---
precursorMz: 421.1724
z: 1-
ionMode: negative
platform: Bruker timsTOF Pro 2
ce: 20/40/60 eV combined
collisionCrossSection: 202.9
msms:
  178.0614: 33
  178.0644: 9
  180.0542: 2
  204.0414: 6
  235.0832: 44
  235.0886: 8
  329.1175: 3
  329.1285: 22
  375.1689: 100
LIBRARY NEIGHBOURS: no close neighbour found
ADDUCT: [M+HCOO]-
FORMULA: C18H24N4O5
FRAGMENTS: 375.1689 C18H23N4O5-, 329.1285 C16H17N4O4-, 235.0832 C10H11N4O3-, 204.0414 C9H6N3O3-, 178.0614 C8H8N3O2-
SMILES: CCOC(=O)C1CCCN(CC(=O)Nc2cc(C(N)=O)cc(C(N)=O)c2)C1
NAME: ethyl 1-{[(3,5-dicarbamoylphenyl)carbamoyl]methyl}piperidine-3-carboxylate
